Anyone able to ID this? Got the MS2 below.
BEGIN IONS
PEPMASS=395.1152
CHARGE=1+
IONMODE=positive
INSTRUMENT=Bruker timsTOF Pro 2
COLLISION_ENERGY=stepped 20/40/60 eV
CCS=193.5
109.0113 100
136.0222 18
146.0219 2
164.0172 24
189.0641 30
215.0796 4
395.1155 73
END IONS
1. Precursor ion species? [M+H]+
2. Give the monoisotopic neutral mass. 394.1075
3. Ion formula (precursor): C18H18F3N4OS+
4. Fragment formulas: 215.0796 C10H10F3N2+, 189.0641 C8H8F3N2+, 164.0172 C8H6NOS+
5. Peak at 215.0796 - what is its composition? C10H10F3N2+
6. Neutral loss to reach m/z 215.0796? C8H8N2OS
7. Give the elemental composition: C18H17F3N4OS
8. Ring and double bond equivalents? 11
9. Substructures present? tertiary amine; aniline nitrogen; pyridine; piperazine; thiophene; trifluoromethyl
10. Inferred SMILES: FC(F)(F)c1ccnc(N2CCN(Cc3coc(-c4cccs4)n3)CC2)c1
